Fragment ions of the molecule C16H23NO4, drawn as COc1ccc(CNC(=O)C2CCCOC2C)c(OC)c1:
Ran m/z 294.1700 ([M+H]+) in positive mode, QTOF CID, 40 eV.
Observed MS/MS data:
77.039 5 C6H5+
91.055 16 C7H7+
99.081 4 C6H11O+
121.065 84 C8H9O+
127.076 2 C7H11O2+
151.076 100 C9H11O2+
CCS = 169.4
